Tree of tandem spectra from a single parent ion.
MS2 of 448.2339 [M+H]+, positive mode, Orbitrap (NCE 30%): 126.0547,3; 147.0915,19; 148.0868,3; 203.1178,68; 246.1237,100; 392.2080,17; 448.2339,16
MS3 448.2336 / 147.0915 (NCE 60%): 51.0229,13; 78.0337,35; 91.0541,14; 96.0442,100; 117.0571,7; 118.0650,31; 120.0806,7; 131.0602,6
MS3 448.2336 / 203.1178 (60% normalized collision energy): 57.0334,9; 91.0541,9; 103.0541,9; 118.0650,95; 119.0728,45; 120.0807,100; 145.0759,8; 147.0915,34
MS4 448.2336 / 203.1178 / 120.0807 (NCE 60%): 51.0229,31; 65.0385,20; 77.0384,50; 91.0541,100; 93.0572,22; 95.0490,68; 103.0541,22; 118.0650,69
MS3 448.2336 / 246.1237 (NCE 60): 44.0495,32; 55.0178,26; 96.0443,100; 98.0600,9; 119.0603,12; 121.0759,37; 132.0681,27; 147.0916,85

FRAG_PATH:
C25H30N5O3+, minus C16H19N3O3 gives C9H11N2+
C25H30N5O3+, minus C13H15N3O2 gives C12H15N2O+, minus C4H5NO gives C8H10N+
C25H30N5O3+, minus C12H14N2O gives C13H16N3O2+
- What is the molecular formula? C25H29N5O3
- Inferred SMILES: CCC(=O)N1CCc2cc(N3CC(C(=O)N4CCN(c5ccccn5)CC4)CC3=O)ccc21
- Name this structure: 1-(1-PROPANOYL-2,3-DIHYDRO-1H-INDOL-5-YL)-4-[4-(PYRIDIN-2-YL)PIPERAZINE-1-CARBONYL]PYRROLIDIN-2-ONE
